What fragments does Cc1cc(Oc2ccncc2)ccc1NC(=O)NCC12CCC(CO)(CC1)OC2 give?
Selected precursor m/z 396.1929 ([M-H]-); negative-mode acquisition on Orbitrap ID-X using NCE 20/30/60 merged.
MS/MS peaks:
120.045: 26
121.053: 194
157.077: 34
184.064: 57
199.087: 999
396.193: 160
